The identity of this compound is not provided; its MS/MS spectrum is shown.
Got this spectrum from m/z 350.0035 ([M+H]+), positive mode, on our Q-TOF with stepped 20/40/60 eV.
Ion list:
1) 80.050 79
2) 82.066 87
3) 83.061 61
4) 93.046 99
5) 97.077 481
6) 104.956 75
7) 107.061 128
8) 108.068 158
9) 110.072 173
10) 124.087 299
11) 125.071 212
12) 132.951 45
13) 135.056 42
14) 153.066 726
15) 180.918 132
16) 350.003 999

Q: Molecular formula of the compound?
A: C11H12ClN3O4S2
Q: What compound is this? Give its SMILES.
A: Cc1c(C(NS(=O)(=O)c2ccc(Cl)s2)C(=O)O)cnn1C
